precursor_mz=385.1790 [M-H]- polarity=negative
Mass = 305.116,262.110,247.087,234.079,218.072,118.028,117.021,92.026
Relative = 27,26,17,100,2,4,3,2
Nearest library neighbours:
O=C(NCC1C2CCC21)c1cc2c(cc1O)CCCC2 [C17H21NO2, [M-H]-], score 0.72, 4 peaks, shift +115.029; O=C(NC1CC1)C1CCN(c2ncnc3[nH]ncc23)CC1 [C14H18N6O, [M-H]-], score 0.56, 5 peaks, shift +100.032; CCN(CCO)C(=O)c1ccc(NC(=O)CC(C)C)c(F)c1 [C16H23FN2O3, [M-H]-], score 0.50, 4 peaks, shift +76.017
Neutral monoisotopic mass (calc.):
386.1855
Formula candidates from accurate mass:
C24H25F3O (+1.4 ppm), C22H22N6O (+2.0 ppm), C23H27FO4 (-7.9 ppm); 81 CHNOPSFCl formulas within 10 ppm
Formula:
C22H22N6O
Assign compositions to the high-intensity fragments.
305.116 C16H13N6O-, 262.110 C15H12N5-, 234.079 C13H8N5-
Functional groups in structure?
amide, aniline nitrogen, benzene ring, pyrazole, pyrimidine, alkyne
What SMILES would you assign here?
O=C(C#CC1CCC1)NCCC1CN(c2ncnc3[nH]ncc23)c2ccccc21
Instrument:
Bruker timsTOF Pro 2
CE:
60 eV
Collision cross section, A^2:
192.5
